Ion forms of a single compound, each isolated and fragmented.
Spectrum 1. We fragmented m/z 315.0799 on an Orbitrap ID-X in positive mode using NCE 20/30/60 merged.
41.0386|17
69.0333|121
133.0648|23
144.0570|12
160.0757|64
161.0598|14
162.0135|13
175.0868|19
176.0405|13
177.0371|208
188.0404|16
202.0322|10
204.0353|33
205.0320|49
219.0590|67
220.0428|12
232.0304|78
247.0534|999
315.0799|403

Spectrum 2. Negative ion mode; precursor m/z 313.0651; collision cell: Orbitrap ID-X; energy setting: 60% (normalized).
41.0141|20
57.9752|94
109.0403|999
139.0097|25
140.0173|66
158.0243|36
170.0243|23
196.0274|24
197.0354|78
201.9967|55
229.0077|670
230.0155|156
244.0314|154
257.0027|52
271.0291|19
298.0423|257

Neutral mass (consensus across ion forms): 314.0726 from 315.0799 as [M+H]+; 314.0724 from 313.0651 as [M-H]-
- State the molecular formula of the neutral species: C16H14N2O3S
- Determine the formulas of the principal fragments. from the [M-H]- precursor, 298.0423 C15H10N2O3S-, 257.0027 C12H5N2O3S-, 244.0314 C12H8N2O2S-, 230.0155 C11H6N2O2S-, 229.0077 C11H5N2O2S-
- Proposed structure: C1CC1C(=O)Nc1nc(-c2cc3cc(OC)ccc3o2)cs1
